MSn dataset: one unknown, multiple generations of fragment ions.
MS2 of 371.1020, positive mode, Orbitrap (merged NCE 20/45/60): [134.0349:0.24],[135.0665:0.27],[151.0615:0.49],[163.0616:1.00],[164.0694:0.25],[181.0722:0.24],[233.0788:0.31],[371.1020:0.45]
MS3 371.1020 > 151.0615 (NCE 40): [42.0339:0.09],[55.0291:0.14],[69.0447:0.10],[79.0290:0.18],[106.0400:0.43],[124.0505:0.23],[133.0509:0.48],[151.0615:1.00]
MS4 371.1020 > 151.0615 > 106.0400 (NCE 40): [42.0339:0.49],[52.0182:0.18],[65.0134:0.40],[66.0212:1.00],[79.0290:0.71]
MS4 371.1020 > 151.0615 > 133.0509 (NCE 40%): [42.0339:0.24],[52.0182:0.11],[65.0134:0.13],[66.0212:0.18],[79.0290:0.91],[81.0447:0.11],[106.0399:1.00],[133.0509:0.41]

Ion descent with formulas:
C17H16ClN6O2+ -(C11H9ClN2O)-> C6H7N4O+ -(CH3NO)-> C5H4N3+
C17H16ClN6O2+ -(C11H9ClN2O)-> C6H7N4O+ -(H2O)-> C6H5N4+
Q: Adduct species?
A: [M+H]+
Q: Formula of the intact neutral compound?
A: C17H15ClN6O2
Q: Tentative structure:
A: Cn1cnc2ncn(Cc3nc(CCc4ccc(Cl)cc4)no3)c(=O)c21
